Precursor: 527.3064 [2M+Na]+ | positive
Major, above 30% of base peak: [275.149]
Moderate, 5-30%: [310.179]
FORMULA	C12H20N4O2
INSTRUMENT	Bruker timsTOF Pro 2
COLLISION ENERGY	20/40 eV combined
CCS	226.3
